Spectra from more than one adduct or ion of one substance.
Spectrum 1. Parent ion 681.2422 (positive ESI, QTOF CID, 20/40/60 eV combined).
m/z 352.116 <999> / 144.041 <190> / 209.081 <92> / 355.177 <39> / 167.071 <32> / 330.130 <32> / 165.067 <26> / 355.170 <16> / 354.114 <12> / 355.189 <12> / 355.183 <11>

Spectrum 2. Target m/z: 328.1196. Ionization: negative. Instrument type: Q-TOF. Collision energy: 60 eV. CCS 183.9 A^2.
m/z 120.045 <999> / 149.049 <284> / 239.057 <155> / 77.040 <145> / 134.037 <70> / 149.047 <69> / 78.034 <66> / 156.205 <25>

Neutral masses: 329.1265 from 681.2422 as [2M+Na]+; 329.1269 from 328.1196 as [M-H]-.
{"formula": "C18H19NO5", "fragments": "from the [M-H]- precursor, 120.045 C7H6NO-, 77.040 C6H5-", "smiles": "COc1ccc(C(CC(=O)O)NC(=O)c2ccccc2)cc1OC", "name": "3-(3,4-dimethoxyphenyl)-3-(phenylformamido)propanoic acid"}
